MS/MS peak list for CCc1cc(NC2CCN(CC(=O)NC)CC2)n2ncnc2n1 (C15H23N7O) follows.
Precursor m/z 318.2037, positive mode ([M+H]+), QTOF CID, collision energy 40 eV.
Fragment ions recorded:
MZ             Rel. Int. [%]
96.081         100
216.126        74
155.119        35
164.093        23
101.071        21
84.081         12
217.125        10
163.097        9
110.097        8
188.093        6
97.078         5
83.059         5
125.080        5
124.077        2
259.169        2
